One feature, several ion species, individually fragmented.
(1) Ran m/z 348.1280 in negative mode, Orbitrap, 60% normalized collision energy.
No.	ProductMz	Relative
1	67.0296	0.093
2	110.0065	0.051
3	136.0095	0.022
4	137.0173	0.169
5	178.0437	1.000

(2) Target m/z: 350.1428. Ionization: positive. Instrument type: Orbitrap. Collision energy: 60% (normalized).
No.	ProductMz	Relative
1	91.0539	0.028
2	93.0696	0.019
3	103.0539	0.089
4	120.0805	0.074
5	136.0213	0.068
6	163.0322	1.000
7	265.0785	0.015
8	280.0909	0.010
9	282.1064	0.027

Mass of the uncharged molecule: 349.1353 from 348.1280 as [M-H]-; 349.1355 from 350.1428 as [M+H]+.
FORMULA	C19H19N5S
FRAGMENTS	from the [M-H]- precursor, 178.0437 C8H8N3S-; 67.0296 C3H3N2-
SMILES	c1cncn1Cc1ccccc1CNc1nc(C)nc2scc(C)c12
